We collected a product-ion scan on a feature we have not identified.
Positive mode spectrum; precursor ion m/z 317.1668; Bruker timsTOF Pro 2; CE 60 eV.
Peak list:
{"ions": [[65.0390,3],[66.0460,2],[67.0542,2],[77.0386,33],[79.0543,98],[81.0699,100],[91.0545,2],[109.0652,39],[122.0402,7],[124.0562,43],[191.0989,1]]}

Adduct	[M+H]+
Formula	C18H21FN2O2
Smiles	CN(C(=O)C1C2CCCC21)C1CCN(c2ccccc2F)C1=O
